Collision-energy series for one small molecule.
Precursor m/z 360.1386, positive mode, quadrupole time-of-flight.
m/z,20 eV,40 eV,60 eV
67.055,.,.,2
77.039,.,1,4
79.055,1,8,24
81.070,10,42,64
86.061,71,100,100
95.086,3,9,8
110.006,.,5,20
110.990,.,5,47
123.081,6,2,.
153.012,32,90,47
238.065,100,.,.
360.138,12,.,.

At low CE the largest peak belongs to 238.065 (C10H12N3O2S+); by high CE, 86.061 (C4H8NO+) is largest.
Question: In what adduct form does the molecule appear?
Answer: [M+H]+
Question: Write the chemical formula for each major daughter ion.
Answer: 238.065 C10H12N3O2S+; 153.012 C6H5N2OS+; 86.061 C4H8NO+; 81.070 C6H9+; 79.055 C6H7+
Question: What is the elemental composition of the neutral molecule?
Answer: C18H21N3O3S
Question: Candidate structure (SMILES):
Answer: O=C(CC1C=CCCC1)N1CCOCC1c1nnc(-c2cccs2)o1
Question: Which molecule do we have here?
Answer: 2-(cyclohex-2-en-1-yl)-1-{3-[5-(thiophen-2-yl)-1,3,4-oxadiazol-2-yl]morpholin-4-yl}ethan-1-one
